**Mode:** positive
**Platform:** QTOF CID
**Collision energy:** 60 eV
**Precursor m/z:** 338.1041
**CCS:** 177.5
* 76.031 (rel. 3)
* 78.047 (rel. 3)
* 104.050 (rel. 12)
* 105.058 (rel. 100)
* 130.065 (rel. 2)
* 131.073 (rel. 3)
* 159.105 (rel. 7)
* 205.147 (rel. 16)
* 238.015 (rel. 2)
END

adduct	[M+H]+
precursor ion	C14H19F3NO3S+
fragments	205.147 C13H19NO+; 159.105 C11H13N+; 105.058 C7H7N+; 104.050 C7H6N+; 76.031 C6H4+
formula	C14H18F3NO3S
name	4-ethoxy-1-(4-trifluoromethanesulfonylphenyl)piperidine
smiles	CCOC1CCN(c2ccc(S(=O)(=O)C(F)(F)F)cc2)CC1
